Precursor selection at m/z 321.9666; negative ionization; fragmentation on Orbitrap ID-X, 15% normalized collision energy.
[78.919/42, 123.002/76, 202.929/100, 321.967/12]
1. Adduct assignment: [M-H]-
2. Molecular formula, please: C12H10BrN3OS
3. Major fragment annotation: 202.929 C5H4BrN2S-; 123.002 C5H3N2S-; 78.919 Br-
4. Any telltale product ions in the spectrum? 78.919 = bromide
5. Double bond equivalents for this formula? 9
6. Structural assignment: O=C(NN=Cc1ccc(Br)s1)Nc1ccccc1
